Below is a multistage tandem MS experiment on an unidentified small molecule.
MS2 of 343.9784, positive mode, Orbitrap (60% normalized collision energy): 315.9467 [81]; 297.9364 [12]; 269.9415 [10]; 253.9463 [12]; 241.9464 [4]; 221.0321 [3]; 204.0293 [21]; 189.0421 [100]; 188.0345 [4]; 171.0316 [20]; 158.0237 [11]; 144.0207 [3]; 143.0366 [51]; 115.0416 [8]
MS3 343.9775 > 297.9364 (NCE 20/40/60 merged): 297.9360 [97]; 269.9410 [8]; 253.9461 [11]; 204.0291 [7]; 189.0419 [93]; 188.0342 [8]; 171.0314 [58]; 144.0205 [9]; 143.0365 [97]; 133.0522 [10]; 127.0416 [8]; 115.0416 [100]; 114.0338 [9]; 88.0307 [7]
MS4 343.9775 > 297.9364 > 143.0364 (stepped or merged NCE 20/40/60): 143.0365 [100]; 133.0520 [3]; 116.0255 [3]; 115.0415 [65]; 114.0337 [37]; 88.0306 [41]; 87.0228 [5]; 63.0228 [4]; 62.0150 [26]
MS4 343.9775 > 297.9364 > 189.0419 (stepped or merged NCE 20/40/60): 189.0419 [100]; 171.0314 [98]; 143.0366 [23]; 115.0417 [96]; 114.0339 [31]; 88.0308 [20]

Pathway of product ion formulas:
C12H11INO3+ -(C2H6O)-> C10H5INO2+ -(CIO)-> C9H5NO+
What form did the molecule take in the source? [M+H]+. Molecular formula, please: C12H10INO3. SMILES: CCOC(=O)c1c[nH]c2c(I)cccc2c1=O.
